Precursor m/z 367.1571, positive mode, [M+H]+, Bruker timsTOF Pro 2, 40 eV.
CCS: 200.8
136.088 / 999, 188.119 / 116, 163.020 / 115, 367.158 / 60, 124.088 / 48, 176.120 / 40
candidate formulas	C20H19FN4O2 (+1.7 ppm), C15H20ClFN8 (+4.0 ppm), C11H25ClF2N4O5 (+4.6 ppm), C15H19F5N4O (+5.2 ppm), C15H28ClN2O4P (+6.3 ppm); 88 CHNOPSFCl formulas within 10 ppm
formula	C20H19FN4O2
precursor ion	C20H20FN4O2+
smiles	n1c(C)cc(N2CC3C(C2)C3NC(=O)c2cc3cc(F)ccc3o2)nc1C
